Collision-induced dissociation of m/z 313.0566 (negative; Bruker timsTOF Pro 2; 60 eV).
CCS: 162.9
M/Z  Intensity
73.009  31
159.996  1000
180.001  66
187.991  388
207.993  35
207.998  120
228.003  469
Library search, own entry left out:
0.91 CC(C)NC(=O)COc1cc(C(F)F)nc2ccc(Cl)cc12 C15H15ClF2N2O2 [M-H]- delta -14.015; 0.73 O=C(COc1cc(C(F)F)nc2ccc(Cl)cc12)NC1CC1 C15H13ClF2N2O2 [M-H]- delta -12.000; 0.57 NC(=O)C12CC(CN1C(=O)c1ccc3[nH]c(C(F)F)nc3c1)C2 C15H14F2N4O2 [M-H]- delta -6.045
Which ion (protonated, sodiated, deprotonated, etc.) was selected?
[M-H]-
Monoisotopic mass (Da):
314.0634
What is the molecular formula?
C14H13ClF2N2O2
What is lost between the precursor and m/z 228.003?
C4H7NO
SMILES:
CCNC(=O)COc1cc(C(F)F)nc2ccc(Cl)cc12
What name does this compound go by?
2-{[6-chloro-2-(difluoromethyl)quinolin-4-yl]oxy}-N-ethylacetamide
